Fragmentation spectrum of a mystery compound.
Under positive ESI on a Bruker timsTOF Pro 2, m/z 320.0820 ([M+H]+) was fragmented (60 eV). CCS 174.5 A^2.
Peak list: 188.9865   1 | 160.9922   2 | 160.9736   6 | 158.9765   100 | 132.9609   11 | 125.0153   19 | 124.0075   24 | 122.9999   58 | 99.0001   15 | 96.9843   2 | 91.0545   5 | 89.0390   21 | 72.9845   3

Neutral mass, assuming [M+H]+: 320.0820 - 1.0073 = 319.0747 Da.
At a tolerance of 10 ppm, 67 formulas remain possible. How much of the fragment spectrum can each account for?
C8H16F2N3O6P +0.8 ppm, 74%
C14H19Cl2NO3 +1.6 ppm, 98%
C13H19ClNO4P +2.2 ppm, 98%
C12H15ClFN3O4 +3.8 ppm, 94%
C10H12ClF2N7O -4.0 ppm, 93%
Fragment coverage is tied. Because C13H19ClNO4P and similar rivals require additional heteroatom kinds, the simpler C14H19Cl2NO3 is chosen (+1.6 ppm; RDBE 5).
Major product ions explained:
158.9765 C7H5Cl2+, loss of C7H15NO3
132.9609 C5H3Cl2+, loss of C9H17NO3
125.0153 C7H6Cl+, loss of C7H14ClNO3; chlorobenzyl
124.0075 C7H5Cl+, loss of C7H15ClNO3
122.9999 C7H4Cl+, loss of C7H16ClNO3
91.0545 C7H7+, loss of C7H13Cl2NO3; benzyl/tropylium
Putative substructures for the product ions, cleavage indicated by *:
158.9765 *Cc1cc(Cl)cc(Cl)c1*
Match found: C14H19Cl2NO3 / COc1c(Cl)cc(Cl)cc1CNCC1(O)CCOCC1
